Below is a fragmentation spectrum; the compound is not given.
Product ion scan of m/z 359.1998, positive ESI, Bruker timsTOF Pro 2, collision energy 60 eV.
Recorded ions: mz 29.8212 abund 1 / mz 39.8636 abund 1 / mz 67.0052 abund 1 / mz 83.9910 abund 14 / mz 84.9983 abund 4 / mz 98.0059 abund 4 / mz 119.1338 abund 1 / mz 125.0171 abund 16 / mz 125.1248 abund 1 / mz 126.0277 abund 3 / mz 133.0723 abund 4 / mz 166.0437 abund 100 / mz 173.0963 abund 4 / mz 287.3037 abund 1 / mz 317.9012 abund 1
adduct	[M+H]+
neutral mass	358.1940
precursor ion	C18H27N6S+
fragments	166.0437 C7H8N3S+
formula	C18H26N6S
rdbe	9
groups	tertiary amine, imidazole, pyrazole
name	2-(3,5-dimethyl-1H-pyrazol-4-yl)-1-({2,6-dimethylimidazo[2,1-b][1,3,4]thiadiazol-5-yl}methyl)azepane
smiles	Cc1nn2c(CN3CCCCCC3c3c(C)n[nH]c3C)c(C)nc2s1
